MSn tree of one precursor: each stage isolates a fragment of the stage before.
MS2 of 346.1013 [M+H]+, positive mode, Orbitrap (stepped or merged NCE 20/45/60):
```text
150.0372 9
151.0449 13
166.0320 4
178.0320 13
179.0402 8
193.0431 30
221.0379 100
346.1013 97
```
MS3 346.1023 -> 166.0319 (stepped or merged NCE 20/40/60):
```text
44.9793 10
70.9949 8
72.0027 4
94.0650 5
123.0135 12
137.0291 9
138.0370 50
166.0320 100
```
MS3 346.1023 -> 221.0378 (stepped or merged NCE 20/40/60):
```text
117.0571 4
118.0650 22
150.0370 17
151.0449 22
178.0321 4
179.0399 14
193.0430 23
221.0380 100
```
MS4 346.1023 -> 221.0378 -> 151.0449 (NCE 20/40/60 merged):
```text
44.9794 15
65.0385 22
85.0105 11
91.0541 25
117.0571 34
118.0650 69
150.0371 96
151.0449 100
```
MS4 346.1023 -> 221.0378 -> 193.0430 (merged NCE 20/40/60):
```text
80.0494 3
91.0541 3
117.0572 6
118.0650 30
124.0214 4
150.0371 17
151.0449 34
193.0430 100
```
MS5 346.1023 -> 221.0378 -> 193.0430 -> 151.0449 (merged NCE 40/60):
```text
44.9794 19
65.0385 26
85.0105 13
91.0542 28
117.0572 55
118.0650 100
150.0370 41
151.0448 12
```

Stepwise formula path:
C17H17FN3O2S+ -(C9H9FN2O)-> C8H8NOS+
C17H17FN3O2S+ -(C7H8FN)-> C10H9N2O2S+ -(C2NO2)-> C8H9NS+
C17H17FN3O2S+ -(C7H8FN)-> C10H9N2O2S+ -(CO)-> C9H9N2OS+ -(CNO)-> C8H9NS+
1. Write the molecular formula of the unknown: C17H16FN3O2S
2. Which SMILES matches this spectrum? Cc1nc(-c2ccco2)sc1CNC(=O)NCc1ccc(F)cc1
